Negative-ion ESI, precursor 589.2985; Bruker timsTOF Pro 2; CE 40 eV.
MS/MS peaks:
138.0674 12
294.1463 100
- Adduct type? [2M-H]-
- Assigned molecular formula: C14H21N3O4
- Please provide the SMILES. C1(C(CNC(=O)c2cnn(CC)c2)C(=O)O)CCOCC1
- Molecule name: 3-[(1-ethyl-1H-pyrazol-4-yl)formamido]-2-(oxan-4-yl)propanoic acid
